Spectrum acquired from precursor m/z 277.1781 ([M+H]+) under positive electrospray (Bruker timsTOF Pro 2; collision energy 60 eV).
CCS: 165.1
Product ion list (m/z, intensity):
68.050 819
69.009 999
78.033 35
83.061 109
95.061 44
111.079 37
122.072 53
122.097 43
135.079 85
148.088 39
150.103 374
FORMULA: C13H20N6O
SMILES: CCc1nc2n(n1)CCCC2Nc1nc(C(C)C)no1
